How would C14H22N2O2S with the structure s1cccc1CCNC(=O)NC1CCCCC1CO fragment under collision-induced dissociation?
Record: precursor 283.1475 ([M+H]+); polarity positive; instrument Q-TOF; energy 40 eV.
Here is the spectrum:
STRONG | 95.087,111.027
MEDIUM | 130.123,93.070
WEAK | 77.039,112.113,67.055
